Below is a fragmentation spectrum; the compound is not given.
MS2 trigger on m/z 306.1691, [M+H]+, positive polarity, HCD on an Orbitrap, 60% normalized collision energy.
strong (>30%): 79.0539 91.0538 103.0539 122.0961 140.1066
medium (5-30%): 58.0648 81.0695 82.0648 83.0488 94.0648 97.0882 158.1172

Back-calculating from [M+H]+, 306.1691 - 1.0073 yields a neutral mass of 305.1618 Da.
A 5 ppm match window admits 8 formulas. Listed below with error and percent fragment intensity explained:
C11H24N5O3P +0.5 ppm, 90%
C10H20FN7O3 +2.2 ppm, 90%
C15H25F2NOS -2.2 ppm, 88%
C17H23NO4 -2.9 ppm, 100%
Preferred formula C17H23NO4 -- -2.9 ppm, RDBE 7, strongest fragment support.
Major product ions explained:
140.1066 C8H14NO+, loss of C9H10O3
122.0961 C8H12N+, loss of C9H12O4
103.0539 C8H7+, loss of C9H17NO4
94.0648 C6H8N+, loss of C11H16O4
91.0538 C7H7+, loss of C10H17NO4; benzyl/tropylium
82.0648 C5H8N+, loss of C12H16O4
81.0695 C6H9+, loss of C11H15NO4
79.0539 C6H7+, loss of C11H17NO4
58.0648 C3H8N+, loss of C14H16O4
Give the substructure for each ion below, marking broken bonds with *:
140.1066 *C1CC2CC(O)C(C1)N2C
122.0961 *C1CC2CC(*)C(C1)N2C
103.0539 *CC(*)c1ccccc1
91.0538 *C(*)c1ccccc1
Answer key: anisodamine (C17H23NO4); SMILES CN1C2CC(OC(=O)C(CO)c3ccccc3)CC1C(O)C2
Metabolite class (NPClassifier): Alkaloids > Ornithine alkaloids
Most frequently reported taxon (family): Solanaceae
